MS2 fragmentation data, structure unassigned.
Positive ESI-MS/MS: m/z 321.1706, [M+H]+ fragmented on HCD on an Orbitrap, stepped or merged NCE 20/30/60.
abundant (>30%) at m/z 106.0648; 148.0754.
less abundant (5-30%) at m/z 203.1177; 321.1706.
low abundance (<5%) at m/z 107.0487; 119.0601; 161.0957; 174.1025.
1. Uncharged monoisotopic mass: 320.1637
2. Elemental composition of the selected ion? C19H21N4O+
3. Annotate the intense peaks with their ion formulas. 203.1177 C12H15N2O+; 148.0754 C9H10NO+; 106.0648 C7H8N+
4. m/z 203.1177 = C12H15N2O+
5. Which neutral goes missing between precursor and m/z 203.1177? C7H6N2
6. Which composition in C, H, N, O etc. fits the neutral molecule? C19H20N4O
7. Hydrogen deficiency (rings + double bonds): 12
8. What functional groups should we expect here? amide, tertiary amine, benzene ring, imidazole
9. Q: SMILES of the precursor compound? CC(=O)Nc1ccc(CN2CC(n3cnc4ccccc43)C2)cc1
